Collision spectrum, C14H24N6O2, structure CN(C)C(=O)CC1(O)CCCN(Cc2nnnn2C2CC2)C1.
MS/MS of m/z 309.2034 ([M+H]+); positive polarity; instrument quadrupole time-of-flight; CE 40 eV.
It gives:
> 30 %	96.081 [C6H10N+]; 112.076 [C6H10NO+]; 136.076 [C8H10NO+]; 181.134 [C10H17N2O+]; 199.145 [C10H19N2O2+]
5–30 %	108.081 [C7H10N+]; 110.097 [C7H12N+]; 111.045 [C6H7O2+]; 138.092 [C8H12NO+]; 140.107 [C8H14NO+]; 152.108 [C9H14NO+]; 153.104 [C8H13N2O+]; 154.087 [C8H12NO2+]; 169.134 [C9H17N2O+]
≤ 5 %	72.045 [C3H6NO+]; 156.103 [C8H14NO2+]
